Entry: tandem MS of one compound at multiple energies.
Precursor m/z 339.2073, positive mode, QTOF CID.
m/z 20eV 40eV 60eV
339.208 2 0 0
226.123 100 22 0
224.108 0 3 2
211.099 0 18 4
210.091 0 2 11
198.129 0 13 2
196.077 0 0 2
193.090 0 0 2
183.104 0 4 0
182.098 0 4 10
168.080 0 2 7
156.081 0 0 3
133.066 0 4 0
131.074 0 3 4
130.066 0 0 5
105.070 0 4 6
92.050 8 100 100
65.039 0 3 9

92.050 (C6H6N+) becomes the base peak at high energy, while 226.123 (C15H16NO+) holds that role at low energy.
Adduct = [M+H]+
Fragments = 226.123 C15H16NO+, 211.099 C14H13NO+, 210.091 C14H12NO+, 198.129 C14H16N+, 182.098 C13H12N+, 92.050 C6H6N+
Formula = C21H26N2O2
Smiles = Cc1cc(CN2CC3C(CO)C3C2)cc(C)c1OCc1ccccn1
